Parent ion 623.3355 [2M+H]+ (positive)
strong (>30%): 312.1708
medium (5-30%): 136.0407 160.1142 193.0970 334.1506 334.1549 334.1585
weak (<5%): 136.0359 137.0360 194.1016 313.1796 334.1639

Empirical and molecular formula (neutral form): C18H21N3O2. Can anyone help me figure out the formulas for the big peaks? 312.1708 C18H22N3O2+; 193.0970 C10H13N2O2+; 136.0407 C7H6NO2+. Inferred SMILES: CC1CN(C)c2ccccc2CN1C(=O)c1ccc(=O)n(C)c1. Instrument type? Bruker timsTOF Pro 2. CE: stepped 20/40/60 eV. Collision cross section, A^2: 256.1.
